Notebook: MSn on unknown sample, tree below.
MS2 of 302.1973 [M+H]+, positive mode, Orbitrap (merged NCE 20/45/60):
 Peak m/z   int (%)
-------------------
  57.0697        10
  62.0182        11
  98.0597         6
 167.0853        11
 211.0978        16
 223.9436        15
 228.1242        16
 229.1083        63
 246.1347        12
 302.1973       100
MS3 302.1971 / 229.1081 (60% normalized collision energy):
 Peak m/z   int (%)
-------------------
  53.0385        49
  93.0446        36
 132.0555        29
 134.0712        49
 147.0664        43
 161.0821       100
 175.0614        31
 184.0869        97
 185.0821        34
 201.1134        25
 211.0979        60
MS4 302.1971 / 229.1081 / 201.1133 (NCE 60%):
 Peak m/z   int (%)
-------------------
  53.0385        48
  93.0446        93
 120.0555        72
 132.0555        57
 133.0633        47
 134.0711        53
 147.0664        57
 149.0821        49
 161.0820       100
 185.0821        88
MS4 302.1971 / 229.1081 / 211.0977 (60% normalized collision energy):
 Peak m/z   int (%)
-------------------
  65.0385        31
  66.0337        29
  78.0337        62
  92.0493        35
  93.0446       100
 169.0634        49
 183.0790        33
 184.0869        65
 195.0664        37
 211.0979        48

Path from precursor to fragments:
C16H24N5O+, minus C4H11N gives C12H13N4O+, minus CO gives C11H13N4+
C16H24N5O+, minus C4H11N gives C12H13N4O+, minus H2O gives C12H11N4+
1. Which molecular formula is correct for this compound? C16H23N5O
2. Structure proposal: Cn1c(N2CCC(C(=O)NC(C)(C)C)C2)nc2cccnc21
